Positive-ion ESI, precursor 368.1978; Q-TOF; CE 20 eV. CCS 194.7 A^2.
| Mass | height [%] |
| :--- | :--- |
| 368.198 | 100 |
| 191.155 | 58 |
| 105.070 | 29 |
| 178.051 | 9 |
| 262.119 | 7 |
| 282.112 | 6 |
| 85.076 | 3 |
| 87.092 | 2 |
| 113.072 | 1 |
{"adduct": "[M+H]+", "neutral_mass": "367.1896", "formula": "C21H25N3O3", "rdbe": "11", "groups": "amide, phenol, tertiary amine, benzene ring, piperazine", "smiles": "CC(=O)Nc1ccc(O)c(C(=O)N2CCN(Cc3cccc(C)c3)CC2)c1"}
